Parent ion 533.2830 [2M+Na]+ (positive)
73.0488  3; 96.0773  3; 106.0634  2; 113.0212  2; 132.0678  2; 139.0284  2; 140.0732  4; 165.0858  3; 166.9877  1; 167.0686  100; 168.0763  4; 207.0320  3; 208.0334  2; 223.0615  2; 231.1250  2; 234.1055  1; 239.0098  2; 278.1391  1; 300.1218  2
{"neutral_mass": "255.1471", "formula": "C13H21NO4", "fragments": "96.0773 C4H11NNa+", "smiles": "CC(OCC1CC1)C(=O)N1CCCCC1C(=O)O", "name": "(2R)-1-[2-(cyclopropylmethoxy)propanoyl]piperidine-2-carboxylic acid", "instrument": "Bruker timsTOF Pro 2", "collision_energy": "60 eV", "ccs": "221.7"}
